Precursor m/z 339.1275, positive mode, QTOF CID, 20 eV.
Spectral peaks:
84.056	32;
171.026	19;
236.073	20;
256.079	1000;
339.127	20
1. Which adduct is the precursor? [M+H]+
2. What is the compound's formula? C15H16F2N4O3
3. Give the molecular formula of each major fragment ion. 256.079 C12H12F2NO3+, 84.056 C3H6N3+
4. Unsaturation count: 9
5. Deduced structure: Cn1ncnc1C1COCCN1Cc1cccc2c1OC(F)(F)O2
